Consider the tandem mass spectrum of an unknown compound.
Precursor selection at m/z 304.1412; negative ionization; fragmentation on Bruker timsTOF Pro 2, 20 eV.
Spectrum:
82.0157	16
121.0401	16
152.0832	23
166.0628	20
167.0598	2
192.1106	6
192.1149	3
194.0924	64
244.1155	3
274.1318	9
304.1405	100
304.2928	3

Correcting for [M-H]-, the parent compound comes out at 304.1412 + 1.0073 = 305.1485 Da.
A 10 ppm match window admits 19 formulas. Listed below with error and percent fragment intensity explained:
C14H19N5O3 -1.0 ppm, 98%
C9H20ClN9O +1.8 ppm, 97%
C13H23NO7 +3.4 ppm, 86%
C11H20FN5O4 -4.8 ppm, 99%
C12H24N3O4P -6.4 ppm, 97%
Parsimony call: C14H19N5O3 (-1.0 ppm, RDBE 8) beats C11H20FN5O4, which covers the fragments equally but needs more heteroatom kinds.
Identify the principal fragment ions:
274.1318 C13H16N5O2-, loss of formaldehyde (CH2O)
194.0924 C9H12N3O2-, loss of C5H6N2O
166.0628 C7H8N3O2-, loss of C7H10N2O
152.0832 C7H10N3O-, loss of C7H8N2O2
121.0401 C6H5N2O-, loss of C8H13N3O2
The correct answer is 1-ethyl-3-methyl-N-[(3S,4S)-4-(1H-pyrazol-4-yloxy)oxolan-3-yl]-1H-pyrazole-4-carboxamide, C14H19N5O3, SMILES CCn1cc(C(=O)NC2COCC2Oc2cn[nH]c2)c(C)n1.
